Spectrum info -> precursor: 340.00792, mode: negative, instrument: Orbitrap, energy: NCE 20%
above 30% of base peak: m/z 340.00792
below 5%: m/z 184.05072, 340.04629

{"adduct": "[M-H]-", "formula": "C16H12BrN3O", "groups": "amide, benzene ring, pyrazole, aryl bromide", "smiles": "O=C(Nc1ccc(-c2ccn[nH]2)cc1)c1ccc(Br)cc1"}
